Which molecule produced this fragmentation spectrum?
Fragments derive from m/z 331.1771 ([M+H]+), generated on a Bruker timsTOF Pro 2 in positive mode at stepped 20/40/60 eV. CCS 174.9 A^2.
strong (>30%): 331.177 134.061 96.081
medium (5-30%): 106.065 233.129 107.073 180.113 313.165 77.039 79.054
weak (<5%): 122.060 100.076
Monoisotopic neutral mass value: 330.1692. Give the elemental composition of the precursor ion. C17H23N4O3+. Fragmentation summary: 134.061 C8H8NO+; 106.065 C7H8N+; 96.081 C6H10N+. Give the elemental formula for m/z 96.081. C6H10N+. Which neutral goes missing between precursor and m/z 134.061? C9H15N3O2. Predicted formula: C17H22N4O3. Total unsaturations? 9. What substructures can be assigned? amide; alcohol; pyridine; piperidine. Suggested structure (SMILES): Cc1ccc(CC(=O)N2CCCC(O)(Cc3nc(C)no3)C2)cn1.
